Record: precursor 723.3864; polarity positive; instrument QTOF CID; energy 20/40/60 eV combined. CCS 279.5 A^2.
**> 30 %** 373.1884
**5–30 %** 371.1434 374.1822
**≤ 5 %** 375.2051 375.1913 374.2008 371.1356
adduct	[2M+Na]+
neutral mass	350.1994
formula	C22H26N2O2
fragments	373.1884 C22H26N2NaO2+
